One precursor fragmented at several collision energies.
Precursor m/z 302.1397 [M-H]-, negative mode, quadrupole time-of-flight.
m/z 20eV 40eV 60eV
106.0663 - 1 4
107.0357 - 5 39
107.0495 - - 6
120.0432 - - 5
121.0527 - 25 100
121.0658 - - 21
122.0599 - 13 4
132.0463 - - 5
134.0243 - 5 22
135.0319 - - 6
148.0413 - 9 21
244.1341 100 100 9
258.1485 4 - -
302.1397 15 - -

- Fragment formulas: 244.1341 C15H18NO2-; 148.0413 C8H6NO2-; 134.0243 C7H4NO2-; 122.0599 C7H8NO-; 121.0658 C8H9O-
- Which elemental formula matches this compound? C17H21NO4
- Suggested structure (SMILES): Cc1cc(OCC(=O)O)ccc1NC(=O)CC1=CCCCC1
